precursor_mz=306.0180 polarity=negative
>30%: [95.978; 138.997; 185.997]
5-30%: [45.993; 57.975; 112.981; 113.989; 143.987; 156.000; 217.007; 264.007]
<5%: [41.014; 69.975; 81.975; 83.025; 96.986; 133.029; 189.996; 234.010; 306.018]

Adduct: [M-H]-
Neutral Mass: 307.0263
Candidate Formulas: C13H10FN3OS2 (+1.1 ppm), C12H9N3O5S (-3.3 ppm), C8H5F4N7S (-3.4 ppm), C10H8F3N3O3S (+4.7 ppm); 34 CHNOPSFCl formulas within 5 ppm
Formula: C12H9N3O5S
Precursor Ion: C12H8N3O5S-
Rdbe: 10
Class: Benzene and substituted derivatives / Benzoic acids and derivatives
Smiles: CC(=O)Oc1ccccc1C(=O)Nc1ncc([N+](=O)[O-])s1
Name: Nitazoxanide
Instrument: Orbitrap ID-X, MSn scans merged into one pseudo-MS2
Collision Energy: merged NCE 15/20/40/60
